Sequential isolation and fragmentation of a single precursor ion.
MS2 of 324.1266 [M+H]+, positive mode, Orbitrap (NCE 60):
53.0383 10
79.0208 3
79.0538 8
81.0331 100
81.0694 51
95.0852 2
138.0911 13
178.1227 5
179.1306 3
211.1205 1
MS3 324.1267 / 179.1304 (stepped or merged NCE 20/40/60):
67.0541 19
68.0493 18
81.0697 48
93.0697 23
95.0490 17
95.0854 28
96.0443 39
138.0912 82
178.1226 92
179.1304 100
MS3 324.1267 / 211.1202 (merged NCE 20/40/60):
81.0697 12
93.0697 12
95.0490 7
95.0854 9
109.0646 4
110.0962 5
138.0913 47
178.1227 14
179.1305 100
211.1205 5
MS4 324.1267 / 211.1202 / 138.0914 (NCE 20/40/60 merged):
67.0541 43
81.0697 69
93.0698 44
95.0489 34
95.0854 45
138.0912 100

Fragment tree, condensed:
C16H22NO4S+, minus C5H5O3S gives C11H17NO+
{"formula": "C16H21NO4S", "smiles": "O=C(C1CC=CCC1)N1CCC(S(=O)(=O)Cc2ccco2)C1"}
